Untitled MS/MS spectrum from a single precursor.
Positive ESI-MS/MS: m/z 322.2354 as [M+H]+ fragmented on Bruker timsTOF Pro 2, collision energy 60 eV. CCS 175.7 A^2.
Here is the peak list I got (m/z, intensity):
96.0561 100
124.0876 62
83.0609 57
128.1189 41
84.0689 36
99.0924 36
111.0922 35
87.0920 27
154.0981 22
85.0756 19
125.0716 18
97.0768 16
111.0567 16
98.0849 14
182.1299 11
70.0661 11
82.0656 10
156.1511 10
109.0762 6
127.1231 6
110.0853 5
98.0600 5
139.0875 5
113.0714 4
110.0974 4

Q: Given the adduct [M+H]+, what is the neutral mass? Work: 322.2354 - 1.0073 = 321.2281 Da.
Entry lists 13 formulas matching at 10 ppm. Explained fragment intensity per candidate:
C15H27N7O +1.3 ppm, 100%
C12H28FN7O2 -2.3 ppm, 61%
C13H32N5O2P -3.9 ppm, 61%
The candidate C15H27N7O wins on explained fragment intensity; error +1.3 ppm, RDBE 6.
Fragment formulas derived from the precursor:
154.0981 C7H12N3O+, loss of C8H16N4
128.1189 C6H14N3+, loss of C9H14N4O
124.0876 C6H10N3+, loss of C9H18N4O
111.0922 C6H11N2+, loss of C9H17N5O
99.0924 C5H11N2+, loss of C10H17N5O
96.0561 C4H6N3+, loss of C11H22N4O
87.0920 C4H11N2+, loss of C11H17N5O
84.0689 C4H8N2+, loss of C11H20N5O
83.0609 C4H7N2+, loss of C11H21N5O
Substructures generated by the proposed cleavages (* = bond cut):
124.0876 *Cc1nn(CC)nc1C
99.0924 *C(*)N1CCNCC1
87.0920 *N1CCNCC1
84.0689 *N1CCNCC1
Pretty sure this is CCn1nc(C)c(CNC(=O)N2CCC(N3CCNCC3)C2)n1 - formula checks out as C15H27N7O.
Stereochemical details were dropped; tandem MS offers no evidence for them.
